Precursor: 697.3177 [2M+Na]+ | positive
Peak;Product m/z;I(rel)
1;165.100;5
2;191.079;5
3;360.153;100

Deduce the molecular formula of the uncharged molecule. C16H23N3O5
Precursor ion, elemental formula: C32H46N6NaO10+
Annotate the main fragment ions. 360.153 C16H23N3NaO5+; 191.079 C8H12N2NaO2+; 165.100 C7H14N2NaO+
What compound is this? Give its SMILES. CC(CN1CCCC1=O)NC(=O)NCc1cc(C(=O)OC)c(C)o1
MS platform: Bruker timsTOF Pro 2
Collision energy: 60 eV
Collision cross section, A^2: 250.8
